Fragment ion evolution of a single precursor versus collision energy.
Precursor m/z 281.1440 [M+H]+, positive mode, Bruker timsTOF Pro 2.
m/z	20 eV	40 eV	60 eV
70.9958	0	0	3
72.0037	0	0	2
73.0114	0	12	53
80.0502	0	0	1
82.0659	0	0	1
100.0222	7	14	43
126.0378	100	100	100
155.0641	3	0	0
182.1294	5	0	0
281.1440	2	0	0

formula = C13H20N4OS
smiles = Cc1csc(C(C)NCc2nc(C(C)(C)C)no2)n1
